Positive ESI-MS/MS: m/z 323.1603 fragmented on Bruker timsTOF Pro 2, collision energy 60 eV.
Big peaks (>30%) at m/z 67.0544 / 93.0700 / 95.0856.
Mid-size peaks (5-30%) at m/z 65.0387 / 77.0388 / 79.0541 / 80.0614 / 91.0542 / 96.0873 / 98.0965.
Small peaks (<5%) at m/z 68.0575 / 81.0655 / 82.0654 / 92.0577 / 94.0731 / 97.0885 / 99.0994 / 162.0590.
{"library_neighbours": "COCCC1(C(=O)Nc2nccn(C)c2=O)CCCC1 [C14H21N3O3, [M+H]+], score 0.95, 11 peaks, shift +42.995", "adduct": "[M+H]+", "formula": "C14H24F2N2O2S", "smiles": "C1CN(S(=O)(=O)C(F)F)CCC1CNC1CCC2CC1C2"}
